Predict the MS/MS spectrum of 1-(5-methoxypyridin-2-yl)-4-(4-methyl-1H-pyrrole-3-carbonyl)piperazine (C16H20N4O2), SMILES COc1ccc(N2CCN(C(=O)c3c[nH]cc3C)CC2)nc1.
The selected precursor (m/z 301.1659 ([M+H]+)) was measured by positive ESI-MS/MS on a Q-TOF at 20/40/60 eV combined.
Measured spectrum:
- >30%: 108.045; 151.087; 194.129
- 5-30%: 80.050; 136.064
- <5%: 125.071; 301.165
CCS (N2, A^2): 165.1
